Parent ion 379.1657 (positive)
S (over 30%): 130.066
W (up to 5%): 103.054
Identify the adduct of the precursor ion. [M+H]+
Candidate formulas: C22H22N2O4 (+1.2 ppm), C15H19F5N6 (-1.9 ppm), C10H25F2N6O5P (-2.1 ppm), C12H23ClF4N6O (+6.9 ppm); 103 CHNOPSFCl formulas within 10 ppm
Molecular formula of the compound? C22H22N2O4
Name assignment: 2-[2-(2-acetyl-1,2-dihydroisoquinolin-1-yl)acetamido]-3-phenylpropanoic acid
Compound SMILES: CC(=O)N1C=Cc2ccccc2C1CC(=O)NC(Cc1ccccc1)C(=O)O
Instrument: Bruker timsTOF Pro 2
CE: 60 eV
Collision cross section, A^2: 188.2
